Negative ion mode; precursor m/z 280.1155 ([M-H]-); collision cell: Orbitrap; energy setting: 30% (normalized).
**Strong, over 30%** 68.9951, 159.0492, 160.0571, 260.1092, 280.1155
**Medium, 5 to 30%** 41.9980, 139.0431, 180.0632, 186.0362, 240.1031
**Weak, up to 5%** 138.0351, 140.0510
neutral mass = 281.1239
formula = C12H18F3NO3
diagnostic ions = 41.9980 = cyanate
smiles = O=C(C1CCN(C(=O)OC(C)(C)C)CC1)C(F)(F)F
